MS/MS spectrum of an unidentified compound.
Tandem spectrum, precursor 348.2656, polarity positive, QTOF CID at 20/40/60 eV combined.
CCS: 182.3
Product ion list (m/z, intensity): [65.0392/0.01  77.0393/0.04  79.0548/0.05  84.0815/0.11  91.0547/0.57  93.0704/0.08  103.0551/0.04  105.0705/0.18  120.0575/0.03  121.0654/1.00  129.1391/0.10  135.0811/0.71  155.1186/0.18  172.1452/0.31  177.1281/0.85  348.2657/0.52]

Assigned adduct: [M+H]+. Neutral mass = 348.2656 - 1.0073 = 347.2583 Da.
10 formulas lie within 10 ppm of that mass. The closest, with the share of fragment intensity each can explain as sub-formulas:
C20H33N3O2 +3.0 ppm, 100%
C15H34ClN7 +5.5 ppm, 66%
C13H30FN9O +7.5 ppm, 20%
C25H33N -8.6 ppm, 26%
For C20H33N3O2, m/z 172.1452 corresponds to C8H18N3O+; C15H34ClN7 offers no such fragment.
Assigned: C20H33N3O2; ppm error +3.0; rings + double bonds 6.
How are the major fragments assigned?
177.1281 C12H17O+, loss of C8H17N3O
172.1452 C8H18N3O+, loss of C12H16O
155.1186 C8H15N2O+, loss of C12H19NO
129.1391 C7H17N2+, loss of C13H17NO2
121.0654 C8H9O+, loss of C12H25N3O
105.0705 C8H9+, loss of C12H25N3O2
93.0704 C7H9+, loss of C13H25N3O2
91.0547 C7H7+, loss of C13H27N3O2; benzyl/tropylium
84.0815 C5H10N+, loss of C15H24N2O2
Bond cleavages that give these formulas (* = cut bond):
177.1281 *C(c1ccccc1OC)C(C)(C)C
172.1452 *NC(=O)N1CCC(CN(C)C)C1
155.1186 *C(=O)N1CCC(CN(C)C)C1
129.1391 *N1CCC(CN(C)C)C1
The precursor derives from 3-[(dimethylamino)methyl]-N-[1-(2-methoxyphenyl)-2,2-dimethylpropyl]pyrrolidine-1-carboxamide (C20H33N3O2), SMILES O(C)c1ccccc1C(NC(=O)N1CCC(CN(C)C)C1)C(C)(C)C.
